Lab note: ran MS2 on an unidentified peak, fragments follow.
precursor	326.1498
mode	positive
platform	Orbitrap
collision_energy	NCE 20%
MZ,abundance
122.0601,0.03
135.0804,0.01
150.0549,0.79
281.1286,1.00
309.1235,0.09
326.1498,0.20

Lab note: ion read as [M+H]+, so M = 326.1498 - 1.0073 = 325.1425 Da.
Got 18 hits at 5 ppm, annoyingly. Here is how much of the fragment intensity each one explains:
C10H20F5N3O3 +0.1 ppm, 57%
C18H19N3O3 -0.4 ppm, 100%
C9H21FN7O3P -0.7 ppm, 59%
C10H23N5O5S +1.6 ppm, 57%
C11H19N9OS -2.5 ppm, 59%
Highest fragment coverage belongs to C18H19N3O3, which deviates by -0.4 ppm and has RDBE 11.
Fragment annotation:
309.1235 C18H17N2O3+, loss of ammonia (H3N)
281.1286 C17H17N2O2+, loss of formamide (or NH3 + CO) (CH3NO)
150.0549 C8H8NO2+, loss of C10H12N2O
Result: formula C18H19N3O3, SMILES Cc1nc(C2CC2)oc1C(=O)N1Cc2ccccc2CC1C(N)=O
